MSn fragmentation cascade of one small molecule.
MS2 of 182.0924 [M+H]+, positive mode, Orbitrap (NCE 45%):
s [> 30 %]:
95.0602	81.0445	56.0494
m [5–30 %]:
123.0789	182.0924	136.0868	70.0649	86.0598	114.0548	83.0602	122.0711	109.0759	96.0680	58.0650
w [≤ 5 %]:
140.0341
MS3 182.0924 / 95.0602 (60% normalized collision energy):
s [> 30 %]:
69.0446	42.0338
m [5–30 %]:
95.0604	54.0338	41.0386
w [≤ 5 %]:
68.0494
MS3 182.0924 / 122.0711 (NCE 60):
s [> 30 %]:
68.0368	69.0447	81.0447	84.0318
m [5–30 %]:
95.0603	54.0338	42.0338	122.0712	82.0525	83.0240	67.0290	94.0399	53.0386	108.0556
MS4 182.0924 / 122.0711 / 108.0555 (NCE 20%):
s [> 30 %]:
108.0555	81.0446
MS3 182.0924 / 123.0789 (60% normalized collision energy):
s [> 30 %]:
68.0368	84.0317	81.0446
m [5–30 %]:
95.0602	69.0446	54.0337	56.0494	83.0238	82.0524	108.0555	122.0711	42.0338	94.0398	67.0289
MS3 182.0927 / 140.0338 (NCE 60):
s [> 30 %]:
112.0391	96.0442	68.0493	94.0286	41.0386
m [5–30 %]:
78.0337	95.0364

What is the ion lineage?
C8H12N3O2+, minus C3H5NO2 gives C5H7N2+
C8H12N3O2+, minus C2H4O2 gives C6H8N3+, minus CH2 gives C5H6N3+
C8H12N3O2+, minus C2H3O2 gives C6H9N3+
formula: C8H11N3O2
smiles: O=C(O)CN1CCn2ccnc2C1
